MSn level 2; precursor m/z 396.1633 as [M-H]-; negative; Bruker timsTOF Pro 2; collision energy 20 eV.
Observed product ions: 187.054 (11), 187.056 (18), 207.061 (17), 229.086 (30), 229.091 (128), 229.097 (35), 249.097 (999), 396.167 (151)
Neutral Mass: 397.1714
Candidate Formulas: C11H27F3N5O5P (+1.0 ppm), C21H21F2N5O (-2.1 ppm), C14H24N9O3P (-8.6 ppm); 94 CHNOPSFCl formulas within 10 ppm
Formula: C21H21F2N5O
Fragments: 249.097 C12H11F2N4-
Smiles: O=C(NCCc1ccccc1)N1CCn2c(Cc3cccc(F)c3F)nnc2C1
